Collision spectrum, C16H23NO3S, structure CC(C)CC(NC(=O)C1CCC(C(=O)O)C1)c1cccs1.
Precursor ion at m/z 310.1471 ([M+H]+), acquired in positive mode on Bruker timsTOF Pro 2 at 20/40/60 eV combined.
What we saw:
strong (30-100%): 97.0109
medium (5-30%): 99.0068,140.0717,153.0738
weak (0-5%): 86.0966,158.0825
CCS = 176.3
